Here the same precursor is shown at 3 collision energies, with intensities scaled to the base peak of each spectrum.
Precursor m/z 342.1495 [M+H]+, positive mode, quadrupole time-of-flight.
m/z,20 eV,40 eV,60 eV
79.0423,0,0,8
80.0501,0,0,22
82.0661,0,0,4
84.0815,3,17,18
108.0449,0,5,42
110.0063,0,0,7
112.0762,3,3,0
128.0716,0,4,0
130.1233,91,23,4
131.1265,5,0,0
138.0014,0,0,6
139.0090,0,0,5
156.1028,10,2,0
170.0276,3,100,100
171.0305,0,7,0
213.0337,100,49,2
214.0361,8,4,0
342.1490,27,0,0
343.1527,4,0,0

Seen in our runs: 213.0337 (C8H9N2O3S+) tops the low-energy scan, 170.0276 (C7H8NO2S+) tops the high-energy scan.
Write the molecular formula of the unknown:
C15H23N3O4S
Predicted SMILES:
CCOCC1CCN(C(=O)NCc2ncccc2S(C)(=O)=O)C1
